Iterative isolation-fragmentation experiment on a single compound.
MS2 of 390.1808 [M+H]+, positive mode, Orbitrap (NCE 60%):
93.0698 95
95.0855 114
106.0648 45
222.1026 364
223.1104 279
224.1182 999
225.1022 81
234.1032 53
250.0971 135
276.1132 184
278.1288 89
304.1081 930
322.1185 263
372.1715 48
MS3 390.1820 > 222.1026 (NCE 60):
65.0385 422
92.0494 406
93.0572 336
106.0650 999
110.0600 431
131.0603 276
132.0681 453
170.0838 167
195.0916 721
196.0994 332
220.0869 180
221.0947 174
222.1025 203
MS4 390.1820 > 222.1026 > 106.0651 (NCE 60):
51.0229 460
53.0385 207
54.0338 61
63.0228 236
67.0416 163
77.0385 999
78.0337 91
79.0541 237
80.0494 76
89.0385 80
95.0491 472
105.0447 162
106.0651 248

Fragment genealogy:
C23H24N3O3+ -(C9H12O3)-> C14H12N3+ -(C7H4N2)-> C7H8N+
{"formula": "C23H23N3O3", "smiles": "CC1=CCC(C(=O)O)C(C(=O)Nc2ccc(-c3cn4cccc(C)c4n3)cc2)C1"}
